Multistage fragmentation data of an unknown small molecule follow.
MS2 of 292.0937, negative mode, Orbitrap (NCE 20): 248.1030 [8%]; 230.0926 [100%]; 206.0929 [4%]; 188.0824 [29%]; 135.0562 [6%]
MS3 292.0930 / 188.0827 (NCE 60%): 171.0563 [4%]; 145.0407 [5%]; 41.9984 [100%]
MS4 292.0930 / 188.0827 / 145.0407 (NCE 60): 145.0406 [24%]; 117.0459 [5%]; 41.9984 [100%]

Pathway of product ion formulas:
C13H14N3O5-, minus C3H4O4 gives C10H10N3O-, minus C2H5N gives C8H5N2O-
{"adduct": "[M-H]-", "formula": "C13H15N3O5", "class": "Benzenoids / Benzene and substituted derivatives", "np_class": "Alkaloids / Anthranilic acid alkaloids", "smiles": "CC(NC(=O)CC(=O)O)C(=O)Nc1ccccc1C(N)=O", "name": "3-[[1-(2-carbamoylanilino)-1-oxopropan-2-yl]amino]-3-oxopropanoic acid"}
